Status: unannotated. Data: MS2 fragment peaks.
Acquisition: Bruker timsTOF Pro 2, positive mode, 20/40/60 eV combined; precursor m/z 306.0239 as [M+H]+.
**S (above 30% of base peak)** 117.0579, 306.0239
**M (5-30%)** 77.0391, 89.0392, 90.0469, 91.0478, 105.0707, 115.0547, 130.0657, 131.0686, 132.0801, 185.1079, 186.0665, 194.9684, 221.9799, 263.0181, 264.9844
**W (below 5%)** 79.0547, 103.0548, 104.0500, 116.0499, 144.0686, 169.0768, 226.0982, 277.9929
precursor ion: C13H13BrN3O+
diagnostic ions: 77.0391 = phenyl
formula: C13H12BrN3O
smiles: C=CCNc1cccc(Oc2ncc(Br)cn2)c1
